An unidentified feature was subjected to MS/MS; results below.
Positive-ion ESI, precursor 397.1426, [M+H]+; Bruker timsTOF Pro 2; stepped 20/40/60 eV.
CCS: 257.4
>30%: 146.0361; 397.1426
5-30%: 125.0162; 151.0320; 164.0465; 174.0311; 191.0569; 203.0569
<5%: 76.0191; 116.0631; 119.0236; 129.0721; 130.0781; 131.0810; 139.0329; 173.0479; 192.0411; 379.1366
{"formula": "C21H21ClN4O2", "smiles": "O=C(c1cc2c(=O)[nH]cnc2cn1)N1CCCCCC1Cc1ccccc1Cl"}
